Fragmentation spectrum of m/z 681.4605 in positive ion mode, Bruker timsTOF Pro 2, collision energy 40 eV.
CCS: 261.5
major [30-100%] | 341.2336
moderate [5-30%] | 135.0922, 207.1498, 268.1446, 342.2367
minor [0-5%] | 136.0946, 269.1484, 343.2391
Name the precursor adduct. [2M+H]+. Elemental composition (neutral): C20H28N4O. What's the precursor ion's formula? C40H57N8O2+. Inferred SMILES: CCN(CC)C(=O)c1ccc(CNC2CCCc3c2cnn3C)cc1.
